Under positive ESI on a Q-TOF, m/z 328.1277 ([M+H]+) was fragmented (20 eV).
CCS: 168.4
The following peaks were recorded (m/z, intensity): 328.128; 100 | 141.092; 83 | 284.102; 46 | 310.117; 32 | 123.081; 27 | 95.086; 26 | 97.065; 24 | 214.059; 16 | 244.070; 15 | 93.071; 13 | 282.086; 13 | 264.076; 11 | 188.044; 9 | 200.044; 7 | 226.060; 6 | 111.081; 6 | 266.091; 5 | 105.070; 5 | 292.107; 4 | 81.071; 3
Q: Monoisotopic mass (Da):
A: 327.1195
Q: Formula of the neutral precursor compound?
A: C15H16F3N3O2
Q: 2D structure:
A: N#Cc1ccc(C(F)(F)F)nc1NC1CCOC2(CCOC2)C1
Q: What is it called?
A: 2-({2,6-dioxaspiro[4.5]decan-9-yl}amino)-6-(trifluoromethyl)pyridine-3-carbonitrile
